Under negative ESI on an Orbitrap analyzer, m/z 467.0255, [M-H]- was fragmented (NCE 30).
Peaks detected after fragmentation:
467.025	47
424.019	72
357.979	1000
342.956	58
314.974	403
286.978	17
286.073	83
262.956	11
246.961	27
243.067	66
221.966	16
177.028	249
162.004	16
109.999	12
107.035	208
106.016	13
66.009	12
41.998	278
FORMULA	C20H14BrFN6O2
SMILES	Cn1c(=O)[nH]c(=O)c2c1n1c(-c3ccc(Br)cc3)nnc1n2Cc1ccc(F)cc1
